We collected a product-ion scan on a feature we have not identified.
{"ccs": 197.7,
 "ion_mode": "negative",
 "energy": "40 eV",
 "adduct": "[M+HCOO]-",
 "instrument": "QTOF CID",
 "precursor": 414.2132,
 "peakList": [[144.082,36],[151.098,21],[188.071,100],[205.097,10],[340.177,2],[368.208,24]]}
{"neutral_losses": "CH2O2 (formic acid from the adduct) to 368.208", "formula": "C20H27N5O2", "smiles": "CCn1cnnc1C1CCN(C(=O)CNC(=O)c2cc(C)cc(C)c2)CC1"}
